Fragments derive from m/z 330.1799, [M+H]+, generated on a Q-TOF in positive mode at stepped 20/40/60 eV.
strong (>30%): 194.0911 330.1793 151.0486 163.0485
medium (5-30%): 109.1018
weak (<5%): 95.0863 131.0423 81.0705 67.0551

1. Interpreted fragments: 194.0911 C7H11F3N3+, 163.0485 C6H6F3N2+, 151.0486 C5H6F3N2+
2. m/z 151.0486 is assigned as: C5H6F3N2+
3. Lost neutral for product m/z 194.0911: C9H12O
4. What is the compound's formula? C16H22F3N3O
5. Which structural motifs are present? amide; imidazole; trifluoromethyl
6. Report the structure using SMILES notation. C1CC2CC1CC2CC(=O)N(C)Cc1nccn1CC(F)(F)F
